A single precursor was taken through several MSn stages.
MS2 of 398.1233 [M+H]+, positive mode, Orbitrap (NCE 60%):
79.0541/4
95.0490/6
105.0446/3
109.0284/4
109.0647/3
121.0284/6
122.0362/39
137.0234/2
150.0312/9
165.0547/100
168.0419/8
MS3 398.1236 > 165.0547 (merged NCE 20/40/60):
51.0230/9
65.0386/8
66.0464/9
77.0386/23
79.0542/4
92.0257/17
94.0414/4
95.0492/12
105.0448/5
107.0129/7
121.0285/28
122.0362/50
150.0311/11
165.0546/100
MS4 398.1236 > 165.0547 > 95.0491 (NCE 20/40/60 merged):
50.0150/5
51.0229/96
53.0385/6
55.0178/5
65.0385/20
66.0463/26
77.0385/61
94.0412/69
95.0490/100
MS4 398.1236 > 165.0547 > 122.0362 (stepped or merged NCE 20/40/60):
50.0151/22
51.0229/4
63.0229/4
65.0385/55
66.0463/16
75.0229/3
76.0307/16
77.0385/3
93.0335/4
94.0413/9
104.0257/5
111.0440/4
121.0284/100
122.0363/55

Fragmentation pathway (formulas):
C21H20NO7+ -(C12H11NO4)-> C9H9O3+ -(C3H2O2)-> C6H7O+
C21H20NO7+ -(C12H11NO4)-> C9H9O3+ -(C2H3O)-> C7H6O2+
Formula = C21H19NO7
Smiles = COc1cccc(C(=O)OCc2cc(-c3ccc4c(c3)OCCO4)on2)c1OC
